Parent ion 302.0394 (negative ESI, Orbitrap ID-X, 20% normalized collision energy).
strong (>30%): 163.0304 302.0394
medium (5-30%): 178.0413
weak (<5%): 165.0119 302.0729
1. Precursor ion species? [M-H]-
2. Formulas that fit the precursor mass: C17H9N3OS (+0.1 ppm), C9H11ClFN7S (-0.8 ppm), C13H12ClF2NO3 (-2.3 ppm), C14H10FN3O2S (-3.6 ppm), C11H12Cl2FN5 (+4.3 ppm); 26 CHNOPSFCl formulas within 5 ppm
3. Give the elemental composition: C14H10FN3O2S
4. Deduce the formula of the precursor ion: C14H9FN3O2S-
5. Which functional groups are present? amide, benzene ring, thiophene, aryl fluoride
6. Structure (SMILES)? O=C(Nc1nnc(Cc2cccs2)o1)c1ccc(F)cc1
